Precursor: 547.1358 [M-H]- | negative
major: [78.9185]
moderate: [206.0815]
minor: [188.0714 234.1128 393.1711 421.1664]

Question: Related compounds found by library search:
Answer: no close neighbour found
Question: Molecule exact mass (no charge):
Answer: 548.1423
Question: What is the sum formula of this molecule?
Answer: C28H29BrN4O3
Question: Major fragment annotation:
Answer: 393.1711 C25H21N4O-, 78.9185 Br-
Question: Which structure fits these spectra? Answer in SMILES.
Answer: CCOC(=O)C(Cc1ccc(Nc2nccc3ccncc23)cc1)NC1=C(Br)C(=O)C12CCCCC2
Question: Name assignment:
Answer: Zaurategrast ethyl ester
Question: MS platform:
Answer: Orbitrap ID-X
Question: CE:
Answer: 30% (normalized)
